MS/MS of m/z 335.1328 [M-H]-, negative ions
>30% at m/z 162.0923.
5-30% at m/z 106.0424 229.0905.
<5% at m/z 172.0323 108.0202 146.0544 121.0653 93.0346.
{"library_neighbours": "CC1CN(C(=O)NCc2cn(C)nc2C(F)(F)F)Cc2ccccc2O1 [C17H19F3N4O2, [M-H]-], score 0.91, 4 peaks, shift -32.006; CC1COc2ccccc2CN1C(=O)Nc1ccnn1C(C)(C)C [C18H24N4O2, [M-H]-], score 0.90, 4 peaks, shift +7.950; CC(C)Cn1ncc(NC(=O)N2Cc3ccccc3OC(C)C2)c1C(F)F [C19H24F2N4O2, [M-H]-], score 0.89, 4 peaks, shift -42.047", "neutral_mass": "336.1398", "formula": "C16H18F2N4O2", "precursor_ion": "C16H17F2N4O2-", "groups": "urea; benzene ring; pyrazole", "name": "N-[1-(2,2-difluoroethyl)-1H-pyrazol-4-yl]-3-methyl-2,3,4,5-tetrahydro-1,4-benzoxazepine-4-carboxamide", "smiles": "CC1COc2ccccc2CN1C(=O)Nc1cnn(CC(F)F)c1", "instrument": "Bruker timsTOF Pro 2", "collision_energy": "stepped 20/40/60 eV", "ccs": "181.8"}
